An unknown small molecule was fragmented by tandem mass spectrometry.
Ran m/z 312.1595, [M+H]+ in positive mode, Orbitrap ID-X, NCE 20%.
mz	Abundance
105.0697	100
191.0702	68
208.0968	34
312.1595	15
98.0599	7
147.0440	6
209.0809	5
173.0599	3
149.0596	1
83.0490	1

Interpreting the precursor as [M+H]+ gives M = 312.1595 - 1.0073, i.e. 311.1522 Da.
Within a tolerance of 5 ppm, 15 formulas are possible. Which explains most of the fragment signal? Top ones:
C19H21NO3 +0.3 ppm, 98%
C17H23F2NS +1.0 ppm, 89%
C16H22FNO4 -3.4 ppm, 99%
C13H22N5O2P +3.6 ppm, 53%
Parsimony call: C19H21NO3 (+0.3 ppm, RDBE 10) beats C16H22FNO4, which covers the fragments equally but needs more heteroatom kinds.
Taking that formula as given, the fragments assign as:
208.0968 C11H14NO3+, loss of C8H8
191.0702 C11H11O3+, loss of C8H11N
173.0599 C11H9O2+, loss of C8H13NO
147.0440 C9H7O2+, loss of C10H15NO
105.0697 C8H9+, loss of C11H13NO3
98.0599 C5H8NO+, loss of C14H14O2
Interpreted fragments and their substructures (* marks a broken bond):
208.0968 *NC(=O)CCC1COc2ccccc2O1
191.0702 *C(=O)CCC1COc2ccccc2O1
147.0440 *CC1COc2ccccc2O1
105.0697 *C(C)c1ccccc1
Verdict: C1(CCC(=O)NC(C)c2ccccc2)COc2ccccc2O1 (formula C19H21NO3).
